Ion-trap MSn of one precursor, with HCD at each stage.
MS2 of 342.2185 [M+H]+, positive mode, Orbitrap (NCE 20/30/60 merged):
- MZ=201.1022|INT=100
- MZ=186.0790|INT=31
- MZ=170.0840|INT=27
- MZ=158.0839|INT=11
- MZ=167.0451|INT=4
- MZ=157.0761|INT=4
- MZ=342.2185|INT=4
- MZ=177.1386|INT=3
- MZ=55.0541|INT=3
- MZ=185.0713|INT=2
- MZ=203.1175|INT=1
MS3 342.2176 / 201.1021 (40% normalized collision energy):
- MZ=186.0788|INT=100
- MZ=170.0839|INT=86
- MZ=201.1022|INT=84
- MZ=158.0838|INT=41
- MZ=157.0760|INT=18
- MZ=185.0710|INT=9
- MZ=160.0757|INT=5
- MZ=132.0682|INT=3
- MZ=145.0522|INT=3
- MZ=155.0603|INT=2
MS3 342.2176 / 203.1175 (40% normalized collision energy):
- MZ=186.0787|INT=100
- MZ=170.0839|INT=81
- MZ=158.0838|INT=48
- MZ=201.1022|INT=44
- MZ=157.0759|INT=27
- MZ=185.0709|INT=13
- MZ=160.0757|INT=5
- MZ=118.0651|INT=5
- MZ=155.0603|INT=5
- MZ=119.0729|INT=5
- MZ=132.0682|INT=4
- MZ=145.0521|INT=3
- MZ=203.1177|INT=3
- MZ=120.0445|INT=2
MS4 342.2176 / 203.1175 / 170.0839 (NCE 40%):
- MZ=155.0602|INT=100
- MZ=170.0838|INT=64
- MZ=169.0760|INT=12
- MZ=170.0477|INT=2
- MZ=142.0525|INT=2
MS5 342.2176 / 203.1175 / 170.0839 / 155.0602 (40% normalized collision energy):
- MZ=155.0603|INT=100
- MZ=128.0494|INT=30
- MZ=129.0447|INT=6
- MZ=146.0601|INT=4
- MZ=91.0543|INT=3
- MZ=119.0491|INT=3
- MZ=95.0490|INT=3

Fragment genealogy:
C20H28N3O2+, minus C8H15NO gives C12H13N2O+
C20H28N3O2+, minus C8H13NO gives C12H15N2O+, minus CH5O gives C11H10N2+, minus CH3 gives C10H7N2+
Q: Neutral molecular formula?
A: C20H27N3O2
Q: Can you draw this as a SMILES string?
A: COc1ccc(C(NC(=O)C2CCCCCC2)c2nccn2C)cc1
